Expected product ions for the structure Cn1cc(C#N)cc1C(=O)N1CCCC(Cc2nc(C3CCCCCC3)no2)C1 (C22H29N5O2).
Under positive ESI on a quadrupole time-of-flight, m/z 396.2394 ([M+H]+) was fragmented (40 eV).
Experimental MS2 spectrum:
78.0350 / 3 [C5H4N+]
95.0865 / 2 [C7H11+]
105.0454 / 5 [C6H5N2+]
122.0972 / 3
126.0925 / 5 [C7H12NO+]
133.0403 / 100 [C7H5N2O+]
139.1236 / 57 [C8H15N2+]
165.1035 / 18 [C9H13N2O+]
169.0984 / 4
194.0930 / 2 [C9H12N3O2+]
258.1242 / 3 [C14H16N3O2+]
290.1873 / 19 [C16H24N3O2+]
CCS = 203.9
